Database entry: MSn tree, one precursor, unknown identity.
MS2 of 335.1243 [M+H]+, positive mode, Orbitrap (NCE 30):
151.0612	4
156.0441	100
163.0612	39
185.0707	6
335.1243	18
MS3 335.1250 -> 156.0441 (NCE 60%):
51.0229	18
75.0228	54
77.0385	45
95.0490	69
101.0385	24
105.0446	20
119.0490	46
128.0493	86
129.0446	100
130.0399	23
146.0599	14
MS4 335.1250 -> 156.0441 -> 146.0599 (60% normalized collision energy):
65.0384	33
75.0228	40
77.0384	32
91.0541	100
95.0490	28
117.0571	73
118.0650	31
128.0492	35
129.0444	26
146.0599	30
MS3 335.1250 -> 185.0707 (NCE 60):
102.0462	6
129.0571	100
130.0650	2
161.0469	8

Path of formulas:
C17H15N6O2+ -(C7H9N5O)-> C10H6NO+
C17H15N6O2+ -(C6H6N4O)-> C11H9N2O+
Q: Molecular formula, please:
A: C17H14N6O2
Q: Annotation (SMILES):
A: COc1ccc2nnc(CNC(=O)c3ccc4ncccc4c3)n2n1
